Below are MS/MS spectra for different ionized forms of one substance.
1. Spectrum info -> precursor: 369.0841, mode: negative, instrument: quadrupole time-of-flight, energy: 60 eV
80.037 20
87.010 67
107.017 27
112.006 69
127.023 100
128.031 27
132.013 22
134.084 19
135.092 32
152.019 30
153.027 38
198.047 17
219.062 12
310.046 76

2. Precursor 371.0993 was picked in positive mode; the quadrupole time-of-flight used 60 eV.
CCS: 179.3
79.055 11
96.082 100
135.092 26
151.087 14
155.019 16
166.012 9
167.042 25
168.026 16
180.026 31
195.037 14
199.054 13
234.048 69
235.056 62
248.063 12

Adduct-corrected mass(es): 370.0914 from 369.0841 as [M-H]-, 370.0920 from 371.0993 as [M+H]+.
Give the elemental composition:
C15H16F2N4O3S
Which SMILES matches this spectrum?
CC1CCCc2nc(S(=O)(=O)Nc3cc(F)c(F)cc3C(N)=O)cn21
